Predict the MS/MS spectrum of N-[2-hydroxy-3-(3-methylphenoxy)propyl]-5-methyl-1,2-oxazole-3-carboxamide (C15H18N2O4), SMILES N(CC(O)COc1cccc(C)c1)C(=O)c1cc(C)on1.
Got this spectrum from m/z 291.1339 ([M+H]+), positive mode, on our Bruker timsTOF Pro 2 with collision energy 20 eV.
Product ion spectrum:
{"mz_values": [183.0772,147.0812,139.0510,165.0667,110.0242,273.1242,127.0511,119.0867,96.0448,137.0714,123.0560,121.0667],
 "intensity_values": [100,44,23,12,10,9,9,7,4,3,3,3],
 "ion": ["C8H11N2O3+","C10H11O+","C6H7N2O2+","C8H9N2O2+","C5H4NO2+","C15H17N2O3+","C5H7N2O2+","C9H11+","","C7H9N2O+","C6H7N2O+","C8H9O+"]}
Collision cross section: 171.5
